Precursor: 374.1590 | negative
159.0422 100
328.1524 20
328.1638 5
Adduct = [M+HCOO]-
Formula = C17H22F3NO2
Precursor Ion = C18H23F3NO4-
Fragments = 328.1524 C17H21F3NO2-, 159.0422 C8H6F3-
Neutral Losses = CH2O2 (formic acid from the adduct) to 328.1524
Smiles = CC1CC(CCNC(=O)Cc2cccc(C(F)(F)F)c2)CCO1
Instrument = Bruker timsTOF Pro 2
Collision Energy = stepped 20/40/60 eV
Ccs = 184.3
